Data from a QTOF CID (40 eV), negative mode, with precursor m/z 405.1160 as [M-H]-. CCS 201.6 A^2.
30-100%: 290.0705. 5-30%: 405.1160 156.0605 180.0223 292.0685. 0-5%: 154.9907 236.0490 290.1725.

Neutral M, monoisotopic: 406.1230. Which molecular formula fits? C19H23ClN4O2S. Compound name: 1-(4-chlorobenzoyl)-N-[5-(2-methylpropyl)-1,3,4-thiadiazol-2-yl]piperidine-3-carboxamide. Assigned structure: CC(C)Cc1nnc(NC(=O)C2CCCN(C(=O)c3ccc(Cl)cc3)C2)s1.
